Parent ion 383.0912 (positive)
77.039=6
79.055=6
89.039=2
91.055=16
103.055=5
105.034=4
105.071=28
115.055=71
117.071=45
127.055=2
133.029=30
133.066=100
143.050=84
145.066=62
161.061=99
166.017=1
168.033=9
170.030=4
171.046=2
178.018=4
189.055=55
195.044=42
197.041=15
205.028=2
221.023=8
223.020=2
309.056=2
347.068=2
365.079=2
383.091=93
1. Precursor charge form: [M+H]+
2. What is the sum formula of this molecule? C19H15ClN4O3
3. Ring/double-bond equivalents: 14
4. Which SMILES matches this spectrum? CC1(C(=O)Nc2cc(Cl)ccc2-n2cncn2)Cc2ccccc2C(=O)O1
5. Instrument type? Bruker timsTOF Pro 2
6. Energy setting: stepped 20/40/60 eV
7. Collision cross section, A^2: 183.2
